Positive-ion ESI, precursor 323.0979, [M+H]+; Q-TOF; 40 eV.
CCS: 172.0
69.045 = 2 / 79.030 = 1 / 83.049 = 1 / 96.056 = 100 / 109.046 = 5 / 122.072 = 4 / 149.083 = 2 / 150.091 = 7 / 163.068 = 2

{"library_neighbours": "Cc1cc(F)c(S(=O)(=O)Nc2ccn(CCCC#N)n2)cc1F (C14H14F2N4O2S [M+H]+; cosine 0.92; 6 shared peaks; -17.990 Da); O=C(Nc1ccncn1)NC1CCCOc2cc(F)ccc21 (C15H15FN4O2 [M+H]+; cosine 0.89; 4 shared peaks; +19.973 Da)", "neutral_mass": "322.0900", "candidate_formulas": "C15H19N2O2PS (+0.4 ppm), C14H15FN4O2S (+2.0 ppm), C14H12F2N4O3 (+8.9 ppm), C8H16Cl2N10 (-9.4 ppm), C11H17Cl2FN6 (+9.5 ppm); 72 CHNOPSFCl formulas within 10 ppm", "formula": "C14H15FN4O2S", "precursor_ion": "C14H16FN4O2S+", "fragments": "109.046 C7H6F+", "diagnostic_ions": "109.046 = fluorobenzyl", "smiles": "Cc1cc(F)cc(S(=O)(=O)Nc2ccn(CCCC#N)n2)c1", "name": "N-[1-(3-cyanopropyl)-1H-pyrazol-3-yl]-3-fluoro-5-methylbenzene-1-sulfonamide"}
